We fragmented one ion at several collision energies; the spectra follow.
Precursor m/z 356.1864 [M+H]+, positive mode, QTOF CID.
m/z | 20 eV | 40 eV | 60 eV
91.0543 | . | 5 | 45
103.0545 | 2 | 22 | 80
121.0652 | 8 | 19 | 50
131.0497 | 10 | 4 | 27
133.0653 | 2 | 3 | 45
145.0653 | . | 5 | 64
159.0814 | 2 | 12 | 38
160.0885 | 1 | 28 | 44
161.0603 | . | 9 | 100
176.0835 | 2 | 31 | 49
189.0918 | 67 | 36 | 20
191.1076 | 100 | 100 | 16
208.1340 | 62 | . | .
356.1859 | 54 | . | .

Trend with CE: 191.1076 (C12H15O2+) dominant early, 161.0603 (C10H9O2+) dominant late.
- Which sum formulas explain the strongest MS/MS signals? 208.1340 C12H18NO2+, 191.1076 C12H15O2+, 189.0918 C12H13O2+, 176.0835 C11H12O2+, 161.0603 C10H9O2+, 160.0885 C11H12O+, 159.0814 C11H11O+, 145.0653 C10H9O+
- What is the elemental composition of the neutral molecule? C21H25NO4
- What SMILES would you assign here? COc1cc(CC2CN(C(=O)C(O)Cc3ccccc3)C2)cc(OC)c1
